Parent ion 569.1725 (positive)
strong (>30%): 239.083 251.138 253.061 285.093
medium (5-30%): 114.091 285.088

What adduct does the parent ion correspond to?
[2M+H]+
Give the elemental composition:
C12H16N2O4S
Which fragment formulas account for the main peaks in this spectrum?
114.091 C6H12NO+
Structure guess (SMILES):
COCC1(C(=O)O)CCCN1C(=O)c1scnc1C
Which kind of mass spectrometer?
Bruker timsTOF Pro 2
Which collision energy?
40 eV
CCS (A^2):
222.0
